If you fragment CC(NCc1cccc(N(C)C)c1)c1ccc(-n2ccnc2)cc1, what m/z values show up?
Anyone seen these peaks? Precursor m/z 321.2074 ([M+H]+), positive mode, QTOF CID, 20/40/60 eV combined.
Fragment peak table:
118.066 7 C8H8N+
120.081 7 C8H10N+
134.097 6 C9H12N+
144.069 7 C9H8N2+
145.077 18 C9H9N2+
171.093 35 C11H11N2+
172.089 71 C10H10N3+
321.208 100 C20H25N4+
Ion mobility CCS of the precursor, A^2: 175.8
